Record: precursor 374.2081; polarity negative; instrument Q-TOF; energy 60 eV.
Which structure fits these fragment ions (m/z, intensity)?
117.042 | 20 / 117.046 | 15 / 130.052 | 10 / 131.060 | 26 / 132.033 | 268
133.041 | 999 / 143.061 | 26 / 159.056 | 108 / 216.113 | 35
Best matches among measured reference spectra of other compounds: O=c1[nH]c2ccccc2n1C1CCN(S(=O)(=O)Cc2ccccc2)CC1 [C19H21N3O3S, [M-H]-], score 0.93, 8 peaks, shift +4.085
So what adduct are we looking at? [M-H]-
Candidate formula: C20H29N3O4
Note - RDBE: 8
Groups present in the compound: alcohol; tertiary amine; benzene ring; piperidine; imidazole
Compound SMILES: O1CCC(OCC(O)CN2CCC(n3c(=O)[nH]c4ccccc43)CC2)CC1
